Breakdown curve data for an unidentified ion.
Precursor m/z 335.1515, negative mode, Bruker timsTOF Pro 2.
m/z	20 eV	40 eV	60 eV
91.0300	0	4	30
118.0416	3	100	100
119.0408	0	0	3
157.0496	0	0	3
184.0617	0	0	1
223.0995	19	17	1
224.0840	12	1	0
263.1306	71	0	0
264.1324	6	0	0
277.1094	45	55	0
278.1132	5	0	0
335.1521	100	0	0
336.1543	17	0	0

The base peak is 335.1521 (C19H19N4O2-) when the collision energy is low and 118.0416 (C6H4N3-) when it is high.
Q: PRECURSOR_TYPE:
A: [M-H]-
Q: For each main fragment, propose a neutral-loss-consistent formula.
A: 277.1094 C16H13N4O-; 263.1306 C16H15N4-; 223.0995 C13H11N4-; 118.0416 C6H4N3-
Q: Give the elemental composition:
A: C19H20N4O2
Q: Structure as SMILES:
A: C=CCOC(C)C(=O)Nc1ccc(Cc2nnc3ccccn23)cc1
